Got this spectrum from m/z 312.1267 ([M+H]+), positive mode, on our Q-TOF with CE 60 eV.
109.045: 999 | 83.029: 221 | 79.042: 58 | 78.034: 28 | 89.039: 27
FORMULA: C16H14FN5O
FRAGMENTS: 109.045 C7H6F+
SMILES: Cc1c(NC(=O)c2cccnc2)nnn1Cc1ccccc1F
NAME: N-{1-[(2-fluorophenyl)methyl]-5-methyl-1H-1,2,3-triazol-4-yl}pyridine-3-carboxamide
